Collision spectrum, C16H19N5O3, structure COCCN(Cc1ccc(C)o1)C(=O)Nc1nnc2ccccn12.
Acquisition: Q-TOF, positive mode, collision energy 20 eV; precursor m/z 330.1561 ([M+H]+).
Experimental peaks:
- + (below 5%): 135.067 [C6H7N4+]
- ++ (5-30%): 76.076 [C3H10NO+] 170.118 [C9H16NO2+] 236.115 [C10H14N5O2+]
- +++ (above 30% of base peak): 95.049 [C6H7O+] 161.046 [C7H5N4O+] 330.157 [C16H20N5O3+]
Collision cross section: 178.2
